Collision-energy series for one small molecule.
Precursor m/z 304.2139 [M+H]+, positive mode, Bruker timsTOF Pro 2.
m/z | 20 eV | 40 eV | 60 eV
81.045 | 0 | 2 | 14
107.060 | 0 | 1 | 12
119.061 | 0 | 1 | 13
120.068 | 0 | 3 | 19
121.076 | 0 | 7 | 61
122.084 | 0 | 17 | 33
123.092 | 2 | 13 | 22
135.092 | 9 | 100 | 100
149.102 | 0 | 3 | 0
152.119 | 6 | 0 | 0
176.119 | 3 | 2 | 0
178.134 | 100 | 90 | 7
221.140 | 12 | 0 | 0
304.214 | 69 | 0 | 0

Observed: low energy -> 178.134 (C10H16N3+) base peak; high energy -> 135.092 (C8H11N2+) base peak.
Fragments	178.134 C10H16N3+; 135.092 C8H11N2+; 123.092 C7H11N2+; 122.084 C7H10N2+; 121.076 C7H9N2+; 120.068 C7H8N2+; 119.061 C7H7N2+; 107.060 C6H7N2+
Formula	C16H25N5O
Smiles	CCCCc1noc(C(C)NCC2CCCn3ccnc32)n1
